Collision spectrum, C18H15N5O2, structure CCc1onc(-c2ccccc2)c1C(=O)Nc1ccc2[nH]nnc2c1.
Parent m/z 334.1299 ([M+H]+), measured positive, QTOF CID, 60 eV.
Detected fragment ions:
pic 77.0387 / 34 <C6H5+>, pic 78.0343 / 41 <C5H4N+>, pic 79.0293 / 7, pic 80.0505 / 8 <C5H6N+>, pic 89.0394 / 7, pic 90.0341 / 12, pic 105.0454 / 95, pic 106.0294 / 41 <C6H4NO+>, pic 116.0503 / 32 <C8H6N+>, pic 133.0404 / 19, pic 144.0455 / 27 <C9H6NO+>, pic 161.0465 / 100 <C7H5N4O+>
Ion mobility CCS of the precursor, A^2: 186.4
